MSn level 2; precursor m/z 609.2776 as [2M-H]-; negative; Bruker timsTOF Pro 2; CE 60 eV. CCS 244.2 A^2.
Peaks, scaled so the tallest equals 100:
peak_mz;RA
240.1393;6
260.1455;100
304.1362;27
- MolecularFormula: C17H20FNO3
- Main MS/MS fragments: 260.1455 C16H19FNO-, 240.1393 C16H18NO-
- Proper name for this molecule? 2-(3-fluorocyclohexanecarbonyl)-1,2,3,4-tetrahydroisoquinoline-7-carboxylic acid
- Assigned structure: c1c(C(=O)O)ccc2c1CN(C(=O)C1CCCC(F)C1)CC2
